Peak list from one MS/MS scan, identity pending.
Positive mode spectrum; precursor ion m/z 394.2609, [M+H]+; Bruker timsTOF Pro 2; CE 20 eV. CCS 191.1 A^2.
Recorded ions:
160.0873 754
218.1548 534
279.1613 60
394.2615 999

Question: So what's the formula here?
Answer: C23H31N5O
Question: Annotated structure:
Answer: Cc1nn(C)c2ncc(CNCc3ccccc3CN3CC(C)OC(C)C3)cc12
